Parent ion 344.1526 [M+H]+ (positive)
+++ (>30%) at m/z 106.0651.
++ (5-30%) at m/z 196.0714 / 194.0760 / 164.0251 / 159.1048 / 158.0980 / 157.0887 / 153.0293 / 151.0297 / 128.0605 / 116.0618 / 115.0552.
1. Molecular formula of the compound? C19H22ClN3O
2. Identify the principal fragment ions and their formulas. 159.1048 C11H13N+; 158.0980 C11H12N+; 128.0605 C10H8+; 116.0618 C9H8+; 106.0651 C7H8N+
3. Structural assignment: CN1CCC(NC(=O)CCc2ccncc2)C1c1ccc(Cl)cc1
4. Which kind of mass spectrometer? Bruker timsTOF Pro 2
5. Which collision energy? 60 eV
6. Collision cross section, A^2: 179.8
